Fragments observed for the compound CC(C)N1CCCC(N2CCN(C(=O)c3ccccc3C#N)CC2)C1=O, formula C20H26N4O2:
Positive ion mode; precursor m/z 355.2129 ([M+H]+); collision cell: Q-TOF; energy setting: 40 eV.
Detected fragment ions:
70.065 20
112.113 100
114.128 9
130.029 26
138.116 7
173.072 10
187.087 3
197.071 3
199.087 33
200.087 11
201.095 3
268.145 96
270.157 8
355.212 3
Ion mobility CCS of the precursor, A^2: 187.9
